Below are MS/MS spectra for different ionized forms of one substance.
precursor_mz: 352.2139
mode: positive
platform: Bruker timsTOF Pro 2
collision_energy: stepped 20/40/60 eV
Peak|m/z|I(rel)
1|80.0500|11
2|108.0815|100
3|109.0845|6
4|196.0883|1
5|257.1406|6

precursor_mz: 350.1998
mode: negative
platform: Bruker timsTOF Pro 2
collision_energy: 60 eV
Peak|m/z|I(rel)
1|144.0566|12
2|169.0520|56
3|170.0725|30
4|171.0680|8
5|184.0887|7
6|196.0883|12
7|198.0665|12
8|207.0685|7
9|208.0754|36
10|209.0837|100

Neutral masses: 351.2066 from 352.2139 as [M+H]+, 351.2071 from 350.1998 as [M-H]-.
formula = C20H25N5O
fragments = from the [M-H]- precursor, 209.0837 C12H9N4-, 198.0665 C11H8N3O-, 170.0725 C10H8N3-, 169.0520 C9H5N4-, 144.0566 C8H6N3-
smiles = [nH]1cc(-c2cccnc2)nc1C1CC(OC)CN1Cc1cccn1CC
